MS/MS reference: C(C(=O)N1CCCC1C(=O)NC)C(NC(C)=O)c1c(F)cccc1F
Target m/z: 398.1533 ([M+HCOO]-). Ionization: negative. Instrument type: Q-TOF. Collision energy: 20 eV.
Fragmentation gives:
216.082 / 0.06
273.104 / 0.79
274.112 / 0.11
291.120 / 0.07
293.111 / 1.00 = C15H15F2N2O2-
312.136 / 0.04 = C17H18N3O3-
312.139 / 0.03
332.135 / 0.02
332.142 / 0.09
333.141 / 0.02
Collision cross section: 188.9
